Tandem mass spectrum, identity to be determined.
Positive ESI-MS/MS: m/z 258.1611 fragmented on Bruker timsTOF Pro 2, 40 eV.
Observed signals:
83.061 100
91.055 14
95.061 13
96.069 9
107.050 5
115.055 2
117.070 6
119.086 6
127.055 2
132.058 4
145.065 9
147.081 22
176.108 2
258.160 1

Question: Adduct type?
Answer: [M+H]+
Question: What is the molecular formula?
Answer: C15H19N3O
Question: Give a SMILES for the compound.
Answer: Cn1cncc1CNCC1CCOc2ccccc21
Question: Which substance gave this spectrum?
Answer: [(3,4-dihydro-2H-1-benzopyran-4-yl)methyl][(1-methyl-1H-imidazol-5-yl)methyl]amine
